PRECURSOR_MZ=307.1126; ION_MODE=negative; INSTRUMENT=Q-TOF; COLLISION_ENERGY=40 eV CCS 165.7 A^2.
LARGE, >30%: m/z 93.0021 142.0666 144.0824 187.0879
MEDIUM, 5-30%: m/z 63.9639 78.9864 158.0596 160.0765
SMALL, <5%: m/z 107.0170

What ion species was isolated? [M-H]-
Which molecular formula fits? C15H20N2O3S
What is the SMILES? CCS(=O)(=O)CCNC(=O)Cc1c[nH]c2cc(C)ccc12
